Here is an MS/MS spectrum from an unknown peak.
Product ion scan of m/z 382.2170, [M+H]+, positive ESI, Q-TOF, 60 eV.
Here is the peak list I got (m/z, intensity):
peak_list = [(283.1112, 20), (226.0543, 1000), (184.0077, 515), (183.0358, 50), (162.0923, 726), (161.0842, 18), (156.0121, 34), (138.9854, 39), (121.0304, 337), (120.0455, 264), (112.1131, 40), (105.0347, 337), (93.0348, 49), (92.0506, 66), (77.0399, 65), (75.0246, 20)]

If [M+H]+ is correct, the neutral compound is 382.2170 - 1.0073 = 381.2097 Da.
Q: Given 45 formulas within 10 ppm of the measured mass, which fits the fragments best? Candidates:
C17H25F2N7O +2.3 ppm, 88%
C19H31N3O3S +2.9 ppm, 100%
C17H28FN7S -3.6 ppm, 68%
m/z 138.9854: C6H3O2S+ (C19H31N3O3S); unassigned (C17H25F2N7O).
The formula C19H31N3O3S best accounts for the observed fragments, at +2.9 ppm and RDBE 6.
Annotated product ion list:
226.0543 C10H12NO3S+, loss of C9H20N2
184.0077 C7H6NO3S+, loss of C12H26N2
183.0358 C8H9NO2S+, loss of C11H23N2O
162.0923 C10H12NO+, loss of C9H20N2O2S
120.0455 C7H6NO+, loss of C12H26N2O2S
112.1131 C7H14N+, loss of C12H18N2O3S
105.0347 C7H5O+, loss of C12H27N3O2S; benzoyl
92.0506 C6H6N+, loss of C13H26N2O3S
77.0399 C6H5+, loss of C13H27N3O3S; phenyl
Fragment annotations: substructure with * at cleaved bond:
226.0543 *C(=O)c1ccc(S(=O)(=O)NC(C)C)cc1
162.0923 *CCCNC(=O)c1ccc(*)cc1
120.0455 *NC(=O)c1ccc(*)cc1
112.1131 *CN1CCC(C)CC1
Spectrum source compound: CC1CCN(CCCNC(=O)c2ccc(S(=O)(=O)NC(C)C)cc2)CC1, C19H31N3O3S.
